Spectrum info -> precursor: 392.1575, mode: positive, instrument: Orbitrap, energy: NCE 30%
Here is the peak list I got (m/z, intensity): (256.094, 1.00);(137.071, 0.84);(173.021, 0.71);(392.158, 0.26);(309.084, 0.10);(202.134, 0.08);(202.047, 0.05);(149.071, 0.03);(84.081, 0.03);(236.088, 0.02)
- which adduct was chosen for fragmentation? [M+H]+
- exact_mass_neutral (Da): 391.1508
- Which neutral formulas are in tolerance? C20H20F3N3O2 (-1.4 ppm), C14H28ClF2N3O3S (-1.5 ppm), C11H22F4N7O2P (-1.7 ppm), C26H18FN3 (+4.5 ppm); 58 CHNOPSFCl formulas within 5 ppm
- Best-fit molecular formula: C20H20F3N3O2
- Label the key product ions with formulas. 256.094 C13H13F3NO+; 173.021 C8H4F3O+; 137.071 C7H9N2O+
- Structure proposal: O=C(c1cccc(C(F)(F)F)c1)N1CCC(n2nc(C3CC3)ccc2=O)CC1
